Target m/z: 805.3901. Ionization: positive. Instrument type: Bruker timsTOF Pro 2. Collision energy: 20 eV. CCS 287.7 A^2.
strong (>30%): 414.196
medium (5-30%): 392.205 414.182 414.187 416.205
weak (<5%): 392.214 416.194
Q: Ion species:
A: [2M+Na]+
Q: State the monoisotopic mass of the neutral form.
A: 391.2008
Q: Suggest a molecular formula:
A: C22H25N5O2
Q: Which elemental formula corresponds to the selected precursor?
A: C44H50N10NaO4+
